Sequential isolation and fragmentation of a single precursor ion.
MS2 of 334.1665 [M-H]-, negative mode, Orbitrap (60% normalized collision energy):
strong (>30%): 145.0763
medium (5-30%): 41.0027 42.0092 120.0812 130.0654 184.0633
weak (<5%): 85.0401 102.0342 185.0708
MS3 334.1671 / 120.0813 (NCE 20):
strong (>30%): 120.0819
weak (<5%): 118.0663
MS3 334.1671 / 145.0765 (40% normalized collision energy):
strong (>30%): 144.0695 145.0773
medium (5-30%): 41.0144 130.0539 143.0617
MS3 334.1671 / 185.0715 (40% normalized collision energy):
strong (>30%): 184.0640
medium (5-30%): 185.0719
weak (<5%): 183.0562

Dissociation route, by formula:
C19H20N5O-, minus C11H10N4O gives C8H10N-
formula	C19H21N5O
smiles	Cc1ccc(Nc2n[nH]nc2C(=O)N(C)Cc2ccccc2)cc1C
